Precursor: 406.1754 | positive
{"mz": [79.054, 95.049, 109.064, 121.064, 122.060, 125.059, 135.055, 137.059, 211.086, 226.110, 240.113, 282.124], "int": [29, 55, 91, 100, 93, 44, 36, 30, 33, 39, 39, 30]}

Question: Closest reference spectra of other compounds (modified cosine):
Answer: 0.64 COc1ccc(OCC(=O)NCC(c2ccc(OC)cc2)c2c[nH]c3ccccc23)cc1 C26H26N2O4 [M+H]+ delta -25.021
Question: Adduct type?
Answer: [M+H]+
Question: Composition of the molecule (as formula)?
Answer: C23H23N3O4
Question: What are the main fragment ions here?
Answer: 125.059 C7H9O2+; 122.060 C7H8NO+; 121.064 C8H9O+; 109.064 C7H9O+; 95.049 C6H7O+
Question: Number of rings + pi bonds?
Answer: 14
Question: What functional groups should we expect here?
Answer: amide, methoxy, nitrile, benzene ring
Question: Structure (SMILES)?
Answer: COc1ccc(OCC(=O)Nc2c(C#N)c(C)c(C)n2-c2ccc(OC)cc2)cc1
Question: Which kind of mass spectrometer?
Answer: Orbitrap ID-X
Question: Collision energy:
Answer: 60% (normalized)
